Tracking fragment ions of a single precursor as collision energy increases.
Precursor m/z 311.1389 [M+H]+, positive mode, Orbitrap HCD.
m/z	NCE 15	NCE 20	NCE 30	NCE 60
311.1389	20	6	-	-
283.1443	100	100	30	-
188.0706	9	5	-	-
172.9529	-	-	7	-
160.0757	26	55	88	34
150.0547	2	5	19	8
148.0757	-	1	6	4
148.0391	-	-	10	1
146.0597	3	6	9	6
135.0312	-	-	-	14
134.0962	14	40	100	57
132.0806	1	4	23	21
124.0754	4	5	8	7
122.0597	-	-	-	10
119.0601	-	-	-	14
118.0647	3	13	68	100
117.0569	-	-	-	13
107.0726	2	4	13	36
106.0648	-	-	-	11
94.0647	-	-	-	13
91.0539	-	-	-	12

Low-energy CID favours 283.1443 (C17H19N2O2+), whereas high-energy CID favours 118.0647 (C8H8N+).
FRAGMENTS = 283.1443 C17H19N2O2+; 160.0757 C10H10NO+; 150.0547 C8H8NO2+; 148.0391 C8H6NO2+; 135.0312 C7H5NO2+; 134.0962 C9H12N+; 132.0806 C9H10N+; 122.0597 C7H8NO+
FORMULA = C18H18N2O3
SMILES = c1cc(NC2CC(=O)N(c3ccccc3OC)C2=O)ccc1C
